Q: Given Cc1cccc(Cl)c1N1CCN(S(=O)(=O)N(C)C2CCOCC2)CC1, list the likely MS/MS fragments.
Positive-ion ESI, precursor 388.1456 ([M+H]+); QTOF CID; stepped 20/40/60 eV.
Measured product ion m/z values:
STRONG (30-100%) at m/z 168.058 [C9H11ClN+],388.146 [C17H27ClN3O3S+],211.100 [C11H16ClN2+].
MEDIUM (5-30%) at m/z 207.069 [C11H12ClN2+],304.089 [C12H19ClN3O2S+],85.065 [C5H9O+],209.083 [C11H14ClN2+],152.026 [C8H7ClN+].
WEAK (0-5%) at m/z 210.092,117.058 [C8H7N+],153.034,302.073 [C12H17ClN3O2S+],150.022 [C4H8NO3S+],118.065 [C8H8N+],180.058 [C10H11ClN+].
CCS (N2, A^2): 188.3
